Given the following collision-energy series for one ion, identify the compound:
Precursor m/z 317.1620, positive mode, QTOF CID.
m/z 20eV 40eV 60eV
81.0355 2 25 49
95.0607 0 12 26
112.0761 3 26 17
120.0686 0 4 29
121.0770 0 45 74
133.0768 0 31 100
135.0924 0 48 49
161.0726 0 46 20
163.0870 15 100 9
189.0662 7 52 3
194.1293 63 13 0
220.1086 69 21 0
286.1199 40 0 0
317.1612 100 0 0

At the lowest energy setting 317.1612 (C16H21N4O3+) is the base peak; at the highest, 133.0768 (C8H9N2+) is.
Q: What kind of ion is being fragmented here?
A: [M+H]+
Q: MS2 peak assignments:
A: 286.1199 C15H16N3O3+; 220.1086 C11H14N3O2+; 194.1293 C10H16N3O+; 189.0662 C10H9N2O2+; 163.0870 C9H11N2O+; 161.0726 C9H9N2O+; 135.0924 C8H11N2+; 133.0768 C8H9N2+
Q: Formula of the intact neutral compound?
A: C16H20N4O3
Q: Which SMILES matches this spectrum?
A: CN1C(=O)CCC(C(=O)NCc2ccoc2)C1c1nccn1C
